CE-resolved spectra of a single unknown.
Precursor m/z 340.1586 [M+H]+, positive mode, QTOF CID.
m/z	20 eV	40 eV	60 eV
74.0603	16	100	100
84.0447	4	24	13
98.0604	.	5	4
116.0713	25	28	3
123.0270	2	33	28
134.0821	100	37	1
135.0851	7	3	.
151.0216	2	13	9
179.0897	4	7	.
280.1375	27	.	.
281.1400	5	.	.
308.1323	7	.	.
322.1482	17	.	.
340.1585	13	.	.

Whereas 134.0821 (C5H12NO3+) is the most intense fragment under gentle conditions, 74.0603 (C3H8NO+) prevails under harsh ones.
Fragments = 322.1482 C17H24NO3S+; 280.1375 C15H22NO2S+; 151.0216 C8H7OS+; 134.0821 C5H12NO3+; 123.0270 C7H7S+; 116.0713 C5H10NO2+; 84.0447 C4H6NO+; 74.0603 C3H8NO+
Formula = C17H25NO4S
Name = methyl 2-{2-[(4-tert-butylphenyl)sulfanyl]acetamido}-3-hydroxy-2-methylpropanoate
Smiles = c1(C(C)(C)C)ccc(SCC(=O)NC(C)(CO)C(=O)OC)cc1
